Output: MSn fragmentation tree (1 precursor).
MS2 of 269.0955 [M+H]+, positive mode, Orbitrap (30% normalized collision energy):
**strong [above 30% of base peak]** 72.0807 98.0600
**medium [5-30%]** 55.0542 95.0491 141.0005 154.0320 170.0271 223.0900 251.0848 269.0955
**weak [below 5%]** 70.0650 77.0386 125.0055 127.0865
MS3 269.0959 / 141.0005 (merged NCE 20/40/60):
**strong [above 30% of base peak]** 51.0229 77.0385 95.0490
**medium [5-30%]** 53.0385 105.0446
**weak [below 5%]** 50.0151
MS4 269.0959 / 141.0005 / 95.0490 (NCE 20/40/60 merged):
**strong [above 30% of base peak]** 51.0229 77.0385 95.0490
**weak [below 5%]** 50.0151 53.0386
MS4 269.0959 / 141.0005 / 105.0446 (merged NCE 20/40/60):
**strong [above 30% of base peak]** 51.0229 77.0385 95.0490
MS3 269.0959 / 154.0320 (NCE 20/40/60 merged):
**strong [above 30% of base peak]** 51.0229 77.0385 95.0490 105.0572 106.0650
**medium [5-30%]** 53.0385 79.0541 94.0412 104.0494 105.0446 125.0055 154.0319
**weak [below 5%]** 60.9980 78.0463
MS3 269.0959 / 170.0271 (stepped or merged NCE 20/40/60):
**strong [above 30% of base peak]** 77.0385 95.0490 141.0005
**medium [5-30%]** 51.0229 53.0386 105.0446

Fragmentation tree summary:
C12H17N2O3S+, minus C6H12N2O gives C6H5O2S+
C12H17N2O3S+, minus C5H9NO2 gives C7H8NOS+
C12H17N2O3S+, minus C5H9NO gives C7H8NO2S+
formula: C12H16N2O3S
smiles: O=C(CNS(=O)(=O)c1ccccc1)N1CCCC1
